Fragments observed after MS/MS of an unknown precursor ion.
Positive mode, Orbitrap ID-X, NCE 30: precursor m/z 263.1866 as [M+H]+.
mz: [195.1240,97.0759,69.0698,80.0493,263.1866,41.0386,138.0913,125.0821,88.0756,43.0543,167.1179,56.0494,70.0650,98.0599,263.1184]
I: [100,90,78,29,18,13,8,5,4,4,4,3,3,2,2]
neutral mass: 262.1794
precursor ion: C14H23N4O+
fragments: 195.1240 C9H15N4O+; 125.0821 C5H9N4+; 80.0493 C5H6N+; 69.0698 C5H9+; 41.0386 C3H5+
formula: C14H22N4O
rdbe: 6
groups: amide
smiles: CC1CC(n2nnc3c2CN(C(=O)C(C)C)CC3)C1
